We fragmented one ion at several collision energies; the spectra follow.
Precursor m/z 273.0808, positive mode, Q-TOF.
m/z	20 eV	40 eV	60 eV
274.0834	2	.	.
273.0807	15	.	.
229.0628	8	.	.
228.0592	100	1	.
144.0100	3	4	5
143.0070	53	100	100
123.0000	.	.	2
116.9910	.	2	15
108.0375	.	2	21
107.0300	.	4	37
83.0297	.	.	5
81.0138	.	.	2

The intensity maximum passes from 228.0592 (C11H12ClFNO+) at low energy to 143.0070 (C7H5ClF+) at high energy.
Q: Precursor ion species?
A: [M+H]+
Q: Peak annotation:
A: 228.0592 C11H12ClFNO+; 143.0070 C7H5ClF+; 108.0375 C7H5F+; 107.0300 C7H4F+
Q: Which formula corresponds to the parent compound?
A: C12H14ClFN2O2
Q: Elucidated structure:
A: NC(=O)C1COCCN1Cc1ccc(Cl)c(F)c1
